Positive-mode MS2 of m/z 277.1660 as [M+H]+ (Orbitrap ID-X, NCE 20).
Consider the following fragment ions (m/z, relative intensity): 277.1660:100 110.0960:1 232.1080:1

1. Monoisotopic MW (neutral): 276.1586
2. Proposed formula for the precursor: C14H21N4O2+
3. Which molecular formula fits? C14H20N4O2
4. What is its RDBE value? 7
5. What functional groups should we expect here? tertiary amine, nitro, pyridine, piperidine, pyrrolidine
6. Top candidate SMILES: Cc1nc(N2CC3CCN(C)CC3C2)ccc1[N+](=O)[O-]
